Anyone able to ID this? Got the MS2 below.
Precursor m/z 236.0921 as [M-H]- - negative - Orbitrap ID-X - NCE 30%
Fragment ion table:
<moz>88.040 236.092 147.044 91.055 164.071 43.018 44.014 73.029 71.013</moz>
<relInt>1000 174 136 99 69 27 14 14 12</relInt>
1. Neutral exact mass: 237.1001
2. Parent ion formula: C12H14NO4-
3. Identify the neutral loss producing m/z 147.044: C3H7NO2
4. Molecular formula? C12H15NO4
5. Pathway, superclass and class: Amino acids and Peptides / Small peptides / Dipeptides
6. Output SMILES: CC(O)C(=O)NC(Cc1ccccc1)C(=O)O
7. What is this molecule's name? N-lactoyl-phenylalanine
